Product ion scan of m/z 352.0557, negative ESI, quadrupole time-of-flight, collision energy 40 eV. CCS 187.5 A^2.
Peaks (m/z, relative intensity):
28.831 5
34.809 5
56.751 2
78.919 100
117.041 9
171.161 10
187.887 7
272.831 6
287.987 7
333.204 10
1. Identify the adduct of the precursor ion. [M-H]-
2. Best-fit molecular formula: C16H20BrNO3
3. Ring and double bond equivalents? 7
4. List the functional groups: carboxylic acid, amide, benzene ring, aryl bromide
5. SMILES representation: CC1(C)CC1C(=O)N(CCC(=O)O)Cc1cccc(Br)c1
6. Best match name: 3-{N-[(3-bromophenyl)methyl]-1-[(1S)-2,2-dimethylcyclopropyl]formamido}propanoic acid
